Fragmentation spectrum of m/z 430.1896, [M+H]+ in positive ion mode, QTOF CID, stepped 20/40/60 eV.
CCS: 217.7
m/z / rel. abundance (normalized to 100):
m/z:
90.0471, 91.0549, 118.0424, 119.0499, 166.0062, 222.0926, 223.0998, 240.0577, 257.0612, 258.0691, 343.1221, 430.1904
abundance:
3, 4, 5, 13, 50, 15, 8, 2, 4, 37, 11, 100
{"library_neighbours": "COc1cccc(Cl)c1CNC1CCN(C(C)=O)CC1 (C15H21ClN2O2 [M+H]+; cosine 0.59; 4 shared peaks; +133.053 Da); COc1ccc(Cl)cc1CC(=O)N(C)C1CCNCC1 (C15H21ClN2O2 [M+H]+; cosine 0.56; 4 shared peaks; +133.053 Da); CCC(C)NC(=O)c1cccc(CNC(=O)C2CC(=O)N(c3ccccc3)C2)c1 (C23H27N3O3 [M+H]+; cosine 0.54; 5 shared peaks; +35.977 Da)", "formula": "C23H28ClN3O3", "precursor_ion": "C23H29ClN3O3+", "smiles": "O=C(Nc1ccc(Cl)c(CN2CCOCC2)c1)c1cccc(CN2CCOCC2)c1"}
